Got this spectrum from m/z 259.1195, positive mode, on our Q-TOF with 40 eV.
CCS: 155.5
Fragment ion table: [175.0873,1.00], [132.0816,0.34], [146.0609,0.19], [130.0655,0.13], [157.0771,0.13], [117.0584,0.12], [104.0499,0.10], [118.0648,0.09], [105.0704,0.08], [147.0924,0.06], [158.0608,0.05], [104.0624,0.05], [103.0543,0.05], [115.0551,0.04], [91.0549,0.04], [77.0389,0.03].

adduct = [M+H]+
formula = C13H14N4O2
name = 7-{[(3-methyl-1,2,4-oxadiazol-5-yl)methyl]amino}-1,2,3,4-tetrahydroisoquinolin-1-one
smiles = Cc1noc(CNc2ccc3c(c2)C(=O)NCC3)n1
